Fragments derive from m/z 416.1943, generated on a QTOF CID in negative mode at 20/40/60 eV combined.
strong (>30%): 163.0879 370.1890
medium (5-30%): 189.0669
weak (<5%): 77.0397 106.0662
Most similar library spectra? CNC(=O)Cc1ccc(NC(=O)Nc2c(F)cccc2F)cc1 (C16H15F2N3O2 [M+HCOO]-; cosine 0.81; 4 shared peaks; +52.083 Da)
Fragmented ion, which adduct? [M+HCOO]-
What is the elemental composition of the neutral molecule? C19H25N5O3
Deduce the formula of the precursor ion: C20H26N5O5-
Formula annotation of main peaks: 370.1890 C19H24N5O3-; 189.0669 C10H9N2O2-; 163.0879 C9H11N2O-
Structure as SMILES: Cn1nccc1C1CC(NC(=O)NCC(=O)NCc2ccccc2)CCO1
